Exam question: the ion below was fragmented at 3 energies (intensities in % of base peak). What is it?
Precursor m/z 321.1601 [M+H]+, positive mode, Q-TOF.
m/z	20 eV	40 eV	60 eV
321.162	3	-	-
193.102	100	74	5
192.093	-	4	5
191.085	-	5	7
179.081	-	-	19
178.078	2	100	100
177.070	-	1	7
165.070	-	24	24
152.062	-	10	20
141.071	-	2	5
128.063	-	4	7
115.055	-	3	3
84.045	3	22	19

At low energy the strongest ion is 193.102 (C15H13+), but at high energy 178.078 (C14H10+) outgrows it.
Candidate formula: C20H20N2O2. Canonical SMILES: c1ccc2ccccc2c1C1=CCN(C(=O)C2CCC(=O)N2)CC1.
